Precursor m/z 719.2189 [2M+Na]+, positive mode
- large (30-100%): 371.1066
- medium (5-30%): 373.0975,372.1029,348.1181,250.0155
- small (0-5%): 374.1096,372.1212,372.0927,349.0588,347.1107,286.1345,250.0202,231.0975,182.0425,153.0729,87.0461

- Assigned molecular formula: C17H20N2O4S
- Compound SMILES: c1ccc(C(=O)Nc2ccc(S(=O)(=O)N3CCC(C)CC3)cc2)o1
- Which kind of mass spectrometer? Bruker timsTOF Pro 2
- Collision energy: 60 eV
- Collision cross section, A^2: 273.0
